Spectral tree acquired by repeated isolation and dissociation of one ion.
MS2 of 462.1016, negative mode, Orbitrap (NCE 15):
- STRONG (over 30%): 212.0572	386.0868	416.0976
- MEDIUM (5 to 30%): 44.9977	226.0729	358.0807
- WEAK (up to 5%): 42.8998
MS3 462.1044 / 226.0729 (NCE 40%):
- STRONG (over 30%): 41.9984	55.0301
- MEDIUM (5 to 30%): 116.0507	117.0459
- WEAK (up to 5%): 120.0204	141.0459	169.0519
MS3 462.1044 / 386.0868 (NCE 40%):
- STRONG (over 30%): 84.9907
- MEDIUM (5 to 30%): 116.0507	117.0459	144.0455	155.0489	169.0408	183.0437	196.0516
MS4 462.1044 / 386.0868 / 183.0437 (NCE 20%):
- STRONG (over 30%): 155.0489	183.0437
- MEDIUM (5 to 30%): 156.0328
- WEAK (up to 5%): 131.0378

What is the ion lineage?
C20H15F3N5O5-, minus C9H7F3O4 gives C11H8N5O-
{"adduct": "[M+HCOO]-", "formula": "C19H14F3N5O3", "smiles": "n1cn(CC(O)c2ccc(OC(F)(F)F)cc2)c(=O)c2nnn(-c3ccccc3)c12"}
